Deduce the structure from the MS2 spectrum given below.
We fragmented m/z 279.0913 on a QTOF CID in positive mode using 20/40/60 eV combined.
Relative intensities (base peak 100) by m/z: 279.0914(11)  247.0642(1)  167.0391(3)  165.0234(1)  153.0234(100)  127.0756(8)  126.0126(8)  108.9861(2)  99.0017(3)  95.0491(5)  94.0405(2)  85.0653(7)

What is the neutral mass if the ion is [M+H]+? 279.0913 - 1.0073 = 278.0840 Da.
For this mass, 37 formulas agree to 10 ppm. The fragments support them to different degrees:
C12H14N4O2S +1.0 ppm, 100%
C11H16ClFN2O3 +2.4 ppm, 100%
C10H16FN2O4P +3.1 ppm, 100%
C9H12F2N4O4 +4.9 ppm, 99%
C10H19N2O3PS -5.0 ppm, 100%
Coverage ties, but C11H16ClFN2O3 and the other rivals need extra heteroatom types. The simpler C12H14N4O2S is right (+1.0 ppm; RDBE 8).
Observed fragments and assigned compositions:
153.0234 C5H5N4S+, loss of C7H10O2
127.0756 C7H11O2+, loss of C5H4N4S
95.0491 C6H7O+, loss of C6H8N4OS
85.0653 C5H9O+, loss of C7H6N4OS
Fragment-to-structure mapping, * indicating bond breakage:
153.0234 *Sc1nc2ncncc2[nH]1
127.0756 *CC1(CC(=O)OC)CC1
95.0491 *CC1(CC(*)=O)CC1
85.0653 *C(=O)CC1(*)CC1
Identified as COC(=O)CC1(CSc2nc3ncncc3[nH]2)CC1 (molecular formula C12H14N4O2S).
